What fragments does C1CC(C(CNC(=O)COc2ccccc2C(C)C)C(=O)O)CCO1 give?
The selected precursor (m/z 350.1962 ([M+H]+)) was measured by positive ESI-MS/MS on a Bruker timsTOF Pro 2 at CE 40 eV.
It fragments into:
strong (>30%): 95.0497 [C6H7O+]
medium (5-30%): 152.0714 [C8H10NO2+] 139.0762 [C8H11O2+] 91.0549 [C7H7+] 93.0703 [C7H9+] 97.0652 [C6H9O+] 121.0656 [C8H9O+] 94.0657 [C6H8N+] 86.0606 [C4H8NO+]
weak (<5%): 107.0499 [C7H7O+] 77.0391 [C6H5+] 149.0966 [C10H13O+] 95.0858 [C7H11+] 164.0718 [C9H10NO2+] 81.0703 [C6H9+] 111.0810 [C7H11O+] 147.0810 [C10H11O+] 124.0771 [C7H10NO+]
CCS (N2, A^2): 185.0
